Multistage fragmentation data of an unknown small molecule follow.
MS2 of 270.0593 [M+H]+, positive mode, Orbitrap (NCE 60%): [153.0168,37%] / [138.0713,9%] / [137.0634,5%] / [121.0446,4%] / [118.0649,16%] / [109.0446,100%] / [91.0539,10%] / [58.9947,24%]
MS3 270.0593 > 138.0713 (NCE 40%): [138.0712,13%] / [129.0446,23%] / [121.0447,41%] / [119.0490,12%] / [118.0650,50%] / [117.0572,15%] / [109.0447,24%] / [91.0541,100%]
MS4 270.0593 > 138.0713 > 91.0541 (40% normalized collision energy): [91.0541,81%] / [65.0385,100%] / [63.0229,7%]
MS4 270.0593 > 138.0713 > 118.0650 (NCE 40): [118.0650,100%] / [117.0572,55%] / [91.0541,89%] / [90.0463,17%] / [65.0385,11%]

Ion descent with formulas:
C12H13FNO3S+ -(C4H4O3S)-> C8H9FN+ -(CH2FN)-> C7H7+
C12H13FNO3S+ -(C4H4O3S)-> C8H9FN+ -(FH)-> C8H8N+
Q: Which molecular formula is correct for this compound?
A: C12H12FNO3S
Q: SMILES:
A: C(=O)(O)C1CSC(Cc2ccc(F)cc2)C(=O)N1
